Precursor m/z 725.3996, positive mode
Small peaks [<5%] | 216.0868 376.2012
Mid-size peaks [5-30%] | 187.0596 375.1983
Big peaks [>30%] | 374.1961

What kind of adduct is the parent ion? [2M+Na]+. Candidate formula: C20H25N5O. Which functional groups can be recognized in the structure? urea, benzene ring. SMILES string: O=C(NCc1nnc2n1CCC2)N1CC2CCCCC21c1ccccc1. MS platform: Bruker timsTOF Pro 2. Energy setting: stepped 20/40/60 eV. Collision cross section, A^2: 269.1.
